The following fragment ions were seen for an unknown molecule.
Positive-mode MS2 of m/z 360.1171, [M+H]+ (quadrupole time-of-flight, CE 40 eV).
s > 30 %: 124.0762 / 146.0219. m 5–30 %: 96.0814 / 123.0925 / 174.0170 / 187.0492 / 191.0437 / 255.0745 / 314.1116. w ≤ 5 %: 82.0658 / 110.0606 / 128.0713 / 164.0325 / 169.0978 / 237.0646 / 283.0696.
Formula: C15H16F3N3O4
Smiles: CNC(=O)C1CCC(C(=O)O)N(C(=O)c2ccc(C(F)(F)F)cn2)C1
